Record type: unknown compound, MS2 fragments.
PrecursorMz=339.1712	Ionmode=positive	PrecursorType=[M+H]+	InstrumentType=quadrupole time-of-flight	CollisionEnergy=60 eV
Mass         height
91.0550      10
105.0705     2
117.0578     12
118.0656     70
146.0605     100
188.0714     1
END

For [M+H]+ the neutral molecule weighs 339.1712 - 1.0073 = 338.1639.
Neutral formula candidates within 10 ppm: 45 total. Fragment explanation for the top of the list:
C13H22N8OS +0.6 ppm, 100%
C17H23FN2O4 -0.8 ppm, 100%
C20H22N2O3 +2.6 ppm, 100%
C15H23ClN6O +5.1 ppm, 100%
C14H23N6O2P +5.7 ppm, 100%
Tie-break: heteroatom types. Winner C20H22N2O3 (+2.6 ppm, RDBE 11); runner-up C13H22N8OS needs more element kinds.
Fragment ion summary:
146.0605 C9H8NO+, loss of C11H15NO2
118.0656 C8H8N+, loss of C12H15NO3
117.0578 C8H7N+, loss of C12H16NO3
91.0550 C7H7+, loss of C13H16N2O3; benzyl/tropylium
Fragments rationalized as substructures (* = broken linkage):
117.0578 *c1ccc2c(c1)CCN2*
The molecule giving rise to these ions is COCc1ccccc1CNC(=O)c1ccc2c(c1)CCN2C(C)=O (C20H22N2O3).
